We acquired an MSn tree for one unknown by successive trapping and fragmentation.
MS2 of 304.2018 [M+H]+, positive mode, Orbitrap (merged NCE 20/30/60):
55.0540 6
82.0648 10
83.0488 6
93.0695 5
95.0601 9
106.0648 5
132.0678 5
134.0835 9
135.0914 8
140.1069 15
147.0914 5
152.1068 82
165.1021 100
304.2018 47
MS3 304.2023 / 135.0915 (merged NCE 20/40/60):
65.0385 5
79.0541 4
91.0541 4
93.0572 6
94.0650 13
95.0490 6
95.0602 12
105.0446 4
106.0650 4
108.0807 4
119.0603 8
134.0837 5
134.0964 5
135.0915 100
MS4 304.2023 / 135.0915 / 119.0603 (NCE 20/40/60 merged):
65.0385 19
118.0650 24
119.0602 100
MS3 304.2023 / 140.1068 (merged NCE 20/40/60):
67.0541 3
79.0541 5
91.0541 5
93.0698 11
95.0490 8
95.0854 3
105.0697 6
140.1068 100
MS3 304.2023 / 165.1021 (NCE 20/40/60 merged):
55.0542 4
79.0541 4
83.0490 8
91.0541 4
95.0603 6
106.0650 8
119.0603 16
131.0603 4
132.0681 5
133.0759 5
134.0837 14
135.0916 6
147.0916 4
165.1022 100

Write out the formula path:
C17H26N3O2+, minus C9H15NO2 gives C8H11N2+, minus CH4 gives C7H7N2+
C17H26N3O2+, minus C9H12N2O gives C8H14NO+
C17H26N3O2+, minus C8H13NO gives C9H13N2O+
1. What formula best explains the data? C17H25N3O2
2. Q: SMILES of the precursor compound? Cn1nccc1C1OCCC1CN1CC2CC3CC2C1C3O
